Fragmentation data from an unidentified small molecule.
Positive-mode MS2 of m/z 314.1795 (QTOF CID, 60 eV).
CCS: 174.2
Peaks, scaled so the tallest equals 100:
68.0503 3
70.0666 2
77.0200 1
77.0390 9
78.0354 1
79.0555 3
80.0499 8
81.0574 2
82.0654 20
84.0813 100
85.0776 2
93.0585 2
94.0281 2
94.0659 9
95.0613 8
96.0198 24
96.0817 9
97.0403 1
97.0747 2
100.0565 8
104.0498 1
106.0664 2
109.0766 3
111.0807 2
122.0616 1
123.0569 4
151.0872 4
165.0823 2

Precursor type [M+H]+; M(neutral) = 314.1795 - 1.0073 = 313.1722 Da.
We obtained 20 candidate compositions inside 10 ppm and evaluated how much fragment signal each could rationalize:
C16H25ClFN3 +0.4 ppm, 88%
C14H21F2N5O +2.6 ppm, 100%
C13H23N5O4 -8.9 ppm, 95%
Peak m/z 100.0565 is consistent with C5H7FN+, a subformula of C14H21F2N5O but not of C13H23N5O4.
Fragments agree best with C14H21F2N5O, which has 6 rings plus double bonds and a +2.6 ppm error.
Interpreting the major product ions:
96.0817 C6H10N+, loss of C8H12F2N4O
96.0198 C3H2N3O+, loss of C11H20F2N2
84.0813 C5H10N+, loss of C9H12F2N4O; tetrahydropyridinium (piperidine type)
82.0654 C5H8N+, loss of C9H14F2N4O
77.0390 C6H5+, loss of C8H17F2N5O
Bond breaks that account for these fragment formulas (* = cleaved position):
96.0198 *C(=O)c1cnnn1*
84.0813 *C1CCNCC1
82.0654 *C1CCNCC1
ID: CC1(CCNC(=O)c2cnnn2C2CCNCC2)CC1(F)F  FORMULA: C14H21F2N5O
